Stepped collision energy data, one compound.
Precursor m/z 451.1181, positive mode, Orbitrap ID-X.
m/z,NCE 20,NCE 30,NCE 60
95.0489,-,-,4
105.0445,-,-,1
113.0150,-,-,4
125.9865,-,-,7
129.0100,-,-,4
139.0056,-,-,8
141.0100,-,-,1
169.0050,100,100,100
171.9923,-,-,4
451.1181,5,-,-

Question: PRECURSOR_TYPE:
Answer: [M+H]+
Question: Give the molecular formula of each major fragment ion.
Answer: 169.0050 C8H6ClO2+
Question: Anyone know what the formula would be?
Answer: C22H24Cl2N2O4
Question: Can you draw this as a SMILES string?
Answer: COc1ccc(Cl)cc1C(=O)N1CC(C)N(C(=O)c2cc(Cl)ccc2OC)CC1C
